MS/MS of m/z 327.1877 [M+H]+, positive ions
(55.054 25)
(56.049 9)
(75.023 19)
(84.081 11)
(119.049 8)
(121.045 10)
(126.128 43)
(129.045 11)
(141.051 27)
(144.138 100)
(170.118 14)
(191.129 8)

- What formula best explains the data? C17H24F2N2O2
- Which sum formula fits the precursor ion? C17H25F2N2O2+
- Fragment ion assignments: 170.118 C9H16NO2+; 144.138 C8H18NO+; 141.051 C8H7F2+; 126.128 C8H16N+; 121.045 C8H6F+; 84.081 C5H10N+; 75.023 C6H3+; 55.054 C4H7+
- Which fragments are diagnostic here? 84.081 = tetrahydropyridinium (piperidine type)
- Predicted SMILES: C(=O)(NC(C)c1ccc(F)cc1F)N1CCC(CC)(CO)CC1
- Name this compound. N-[(1R)-1-(2,4-difluorophenyl)ethyl]-4-ethyl-4-(hydroxymethyl)piperidine-1-carboxamide
- Instrument: Orbitrap ID-X, MSn scans merged into one pseudo-MS2
- Energy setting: NCE 20/30/40/60 merged
